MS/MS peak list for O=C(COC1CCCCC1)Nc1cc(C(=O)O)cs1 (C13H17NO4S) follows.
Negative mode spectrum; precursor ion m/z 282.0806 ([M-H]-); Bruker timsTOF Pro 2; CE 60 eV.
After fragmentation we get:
80.980 1.00
81.976 0.46
83.991 0.15
96.999 0.11
97.065 0.23
98.008 0.89
180.103 0.49
204.101 0.45
CCS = 169.1
